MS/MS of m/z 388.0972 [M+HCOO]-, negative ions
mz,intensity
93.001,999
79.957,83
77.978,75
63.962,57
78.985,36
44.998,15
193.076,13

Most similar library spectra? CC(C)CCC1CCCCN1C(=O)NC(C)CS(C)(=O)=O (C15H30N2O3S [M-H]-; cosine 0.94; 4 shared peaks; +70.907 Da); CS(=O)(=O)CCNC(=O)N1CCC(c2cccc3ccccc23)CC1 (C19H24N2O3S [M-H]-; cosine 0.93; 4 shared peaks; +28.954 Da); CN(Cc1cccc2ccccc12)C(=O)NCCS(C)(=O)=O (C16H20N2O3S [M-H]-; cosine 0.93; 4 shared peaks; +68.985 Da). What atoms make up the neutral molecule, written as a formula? C17H17N3O3S. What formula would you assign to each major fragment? 93.001 C2H5O2S-, 79.957 O3S-, 78.985 CH3O2S-, 77.978 CH2O2S-, 63.962 O2S-. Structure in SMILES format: CS(=O)(=O)CC(=O)NCc1ccc(-n2cnc3ccccc32)cc1. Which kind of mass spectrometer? Orbitrap ID-X. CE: NCE 60.
